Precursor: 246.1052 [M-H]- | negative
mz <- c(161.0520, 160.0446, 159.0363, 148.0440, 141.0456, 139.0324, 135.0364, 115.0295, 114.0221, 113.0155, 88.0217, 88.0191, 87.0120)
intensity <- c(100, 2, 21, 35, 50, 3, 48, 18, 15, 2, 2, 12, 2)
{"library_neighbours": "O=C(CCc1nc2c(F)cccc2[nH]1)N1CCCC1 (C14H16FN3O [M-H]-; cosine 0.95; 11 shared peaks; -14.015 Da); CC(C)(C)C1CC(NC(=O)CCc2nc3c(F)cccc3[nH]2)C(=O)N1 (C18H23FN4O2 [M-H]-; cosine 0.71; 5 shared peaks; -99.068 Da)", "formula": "C13H14FN3O", "precursor_ion": "C13H13FN3O-", "fragments": "161.0520 C9H6FN2-; 141.0456 C9H5N2-; 135.0364 C7H4FN2-", "smiles": "O=C(CCc1nc2c(F)cccc2[nH]1)NC1CC1", "instrument": "Bruker timsTOF Pro 2", "collision_energy": "60 eV", "ccs": "154.5"}
